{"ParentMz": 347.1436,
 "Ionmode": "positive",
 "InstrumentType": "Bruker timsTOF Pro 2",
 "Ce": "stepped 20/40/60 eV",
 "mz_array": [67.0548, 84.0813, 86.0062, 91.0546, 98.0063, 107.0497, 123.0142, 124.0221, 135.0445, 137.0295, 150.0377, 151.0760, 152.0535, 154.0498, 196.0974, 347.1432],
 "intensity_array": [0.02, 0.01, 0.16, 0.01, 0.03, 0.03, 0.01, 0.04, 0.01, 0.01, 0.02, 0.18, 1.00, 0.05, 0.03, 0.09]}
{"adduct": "[M+H]+", "formula": "C18H22N2O3S", "groups": "amide; methoxy; benzene ring; thiazole", "smiles": "COc1ccc(CC(=O)NC2(c3nccs3)CCCC2)cc1OC"}
